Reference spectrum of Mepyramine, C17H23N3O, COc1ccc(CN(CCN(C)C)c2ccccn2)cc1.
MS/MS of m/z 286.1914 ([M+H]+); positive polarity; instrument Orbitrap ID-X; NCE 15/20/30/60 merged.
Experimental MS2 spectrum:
strong (>30%): 121.0649
medium (5-30%): 241.1344
weak (<5%): 91.0543 95.0493 286.1923
